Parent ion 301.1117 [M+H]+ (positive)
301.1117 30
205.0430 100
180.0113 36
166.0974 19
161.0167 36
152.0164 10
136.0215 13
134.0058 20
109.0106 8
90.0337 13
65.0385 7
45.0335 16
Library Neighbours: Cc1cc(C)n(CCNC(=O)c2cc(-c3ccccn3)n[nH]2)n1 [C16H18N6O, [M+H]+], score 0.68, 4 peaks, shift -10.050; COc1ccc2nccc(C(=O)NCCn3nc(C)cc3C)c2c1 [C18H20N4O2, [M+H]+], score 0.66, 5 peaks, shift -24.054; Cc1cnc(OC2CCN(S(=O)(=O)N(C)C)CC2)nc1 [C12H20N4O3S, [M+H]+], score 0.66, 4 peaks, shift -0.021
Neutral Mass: 300.1045
Candidate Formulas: C15H16N4OS (-0.2 ppm), C7H18ClFN8S (-1.2 ppm), C10H19F2N2O4P (-2.1 ppm), C14H20O5S (+4.3 ppm); 22 CHNOPSFCl formulas within 5 ppm
Formula: C15H16N4OS
Fragments: 205.0430 C10H9N2OS+, 166.0974 C8H12N3O+, 161.0167 C8H5N2S+, 136.0215 C7H6NS+, 134.0058 C7H4NS+
Smiles: Cc1cc(C)n(CCNC(=O)c2nc3ccccc3s2)n1
Instrument: Orbitrap ID-X, MSn scans merged into one pseudo-MS2
Collision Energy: merged NCE 20/30/40/60
